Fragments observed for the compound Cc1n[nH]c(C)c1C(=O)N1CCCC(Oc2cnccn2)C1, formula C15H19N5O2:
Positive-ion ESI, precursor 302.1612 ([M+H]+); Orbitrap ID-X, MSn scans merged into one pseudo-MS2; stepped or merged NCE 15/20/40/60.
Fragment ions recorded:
high (30-100%): 84.0807, 123.0552, 206.1287. mid (5-30%): 54.0338, 67.0177, 302.1608.
